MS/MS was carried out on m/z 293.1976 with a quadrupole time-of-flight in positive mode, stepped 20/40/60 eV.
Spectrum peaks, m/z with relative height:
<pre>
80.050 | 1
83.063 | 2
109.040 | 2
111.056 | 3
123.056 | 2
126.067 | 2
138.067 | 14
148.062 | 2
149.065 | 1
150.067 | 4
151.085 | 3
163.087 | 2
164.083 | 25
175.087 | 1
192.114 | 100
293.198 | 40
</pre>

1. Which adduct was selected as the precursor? [M+H]+
2. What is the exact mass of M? 292.1899
3. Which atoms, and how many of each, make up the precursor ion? C15H25N4O2+
4. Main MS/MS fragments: 192.114 C10H14N3O+; 164.083 C8H10N3O+; 150.067 C7H8N3O+; 138.067 C6H8N3O+; 111.056 C5H7N2O+
5. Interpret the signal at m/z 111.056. C5H7N2O+
6. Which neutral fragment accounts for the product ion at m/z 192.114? C5H11NO
7. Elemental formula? C15H24N4O2
8. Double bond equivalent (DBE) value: 6
9. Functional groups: secondary amine; aniline nitrogen; piperidine
10. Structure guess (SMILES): c1(N2CCCC(NC3CCOC3C)C2)nccn(C)c1=O
